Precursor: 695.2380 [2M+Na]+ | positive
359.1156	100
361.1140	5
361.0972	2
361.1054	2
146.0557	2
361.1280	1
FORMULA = C15H20N4O3S
SMILES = COC1CC(c2nncn2C)N(S(=O)(=O)Cc2ccccc2)C1
INSTRUMENT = Bruker timsTOF Pro 2
COLLISION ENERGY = 40 eV
CCS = 250.1
